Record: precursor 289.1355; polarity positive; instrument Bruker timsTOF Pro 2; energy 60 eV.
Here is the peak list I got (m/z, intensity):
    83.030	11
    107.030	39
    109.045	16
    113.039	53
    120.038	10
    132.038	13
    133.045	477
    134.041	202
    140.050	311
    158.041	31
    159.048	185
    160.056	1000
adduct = [M+H]+
formula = C16H17FN2O2
smiles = O=C(O)C1CCCN(Cc2cc(F)cc3cccnc23)C1
